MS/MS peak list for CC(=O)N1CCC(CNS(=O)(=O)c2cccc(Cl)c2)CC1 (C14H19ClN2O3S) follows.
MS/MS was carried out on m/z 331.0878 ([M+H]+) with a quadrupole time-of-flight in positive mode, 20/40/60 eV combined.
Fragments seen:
69.070 ... 4%
96.082 ... 4%
98.097 ... 100%
111.000 ... 12%
289.077 ... 57%
331.088 ... 98%
